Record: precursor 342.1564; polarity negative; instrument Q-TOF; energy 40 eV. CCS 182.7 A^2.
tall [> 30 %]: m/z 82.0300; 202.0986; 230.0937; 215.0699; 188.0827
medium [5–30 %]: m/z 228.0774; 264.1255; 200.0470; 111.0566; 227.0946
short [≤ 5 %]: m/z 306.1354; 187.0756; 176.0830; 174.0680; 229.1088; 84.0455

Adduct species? [M-H]-
Molecular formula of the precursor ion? C17H20N5O3-
Chemical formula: C17H21N5O3
Functional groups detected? amide, pyridine, pyrazole
Candidate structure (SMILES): Cc1cc(CNC(=O)CCc2c(C)c3c(C)nn(C)c3[nH]c2=O)no1
What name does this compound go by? N-[(5-methyl-1,2-oxazol-3-yl)methyl]-3-{1,3,4-trimethyl-6-oxo-1H,6H,7H-pyrazolo[3,4-b]pyridin-5-yl}propanamide
